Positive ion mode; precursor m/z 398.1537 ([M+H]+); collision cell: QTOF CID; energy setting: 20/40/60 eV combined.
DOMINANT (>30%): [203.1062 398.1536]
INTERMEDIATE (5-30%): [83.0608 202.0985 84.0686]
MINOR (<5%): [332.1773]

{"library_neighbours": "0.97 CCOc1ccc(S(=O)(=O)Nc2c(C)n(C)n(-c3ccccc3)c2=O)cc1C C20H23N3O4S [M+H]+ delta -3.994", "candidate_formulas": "C15H22F3N3O6 (+0.9 ppm), C21H23N3O3S (+1.0 ppm), C10H26ClF2N7O3S (-2.6 ppm), C24H19N3O3 (+9.5 ppm); 121 CHNOPSFCl formulas within 10 ppm", "formula": "C21H23N3O3S", "groups": "sulfonamide, benzene ring, pyrazole", "smiles": "c1(S(=O)(=O)Nc2c(C)n(C)n(-c3ccccc3)c2=O)ccc2c(c1)CCCC2", "name": "N-(1,5-dimethyl-3-oxo-2-phenyl-2,3-dihydro-1H-pyrazol-4-yl)-5,6,7,8-tetrahydronaphthalene-2-sulfonamide"}
